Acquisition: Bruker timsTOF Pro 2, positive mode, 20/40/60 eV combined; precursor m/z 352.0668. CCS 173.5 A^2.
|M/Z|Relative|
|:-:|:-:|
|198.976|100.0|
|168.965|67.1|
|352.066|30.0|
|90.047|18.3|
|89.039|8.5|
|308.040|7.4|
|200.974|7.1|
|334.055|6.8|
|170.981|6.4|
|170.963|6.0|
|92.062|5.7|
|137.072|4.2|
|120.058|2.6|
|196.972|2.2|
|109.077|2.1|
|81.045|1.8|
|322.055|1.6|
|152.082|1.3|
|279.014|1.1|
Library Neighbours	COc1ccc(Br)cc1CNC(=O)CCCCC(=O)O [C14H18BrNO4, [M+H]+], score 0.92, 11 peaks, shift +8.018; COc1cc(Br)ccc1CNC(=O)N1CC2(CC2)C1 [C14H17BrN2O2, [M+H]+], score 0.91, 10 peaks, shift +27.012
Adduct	[M+H]+
Formula	C15H18BrN3O2
Rdbe	8
Name	(2S,3S)-N-[(5-bromo-2-methoxyphenyl)methyl]-2-(1H-pyrazol-5-yl)oxolan-3-amine
Smiles	COc1ccc(Br)cc1CNC1CCOC1c1ccn[nH]1
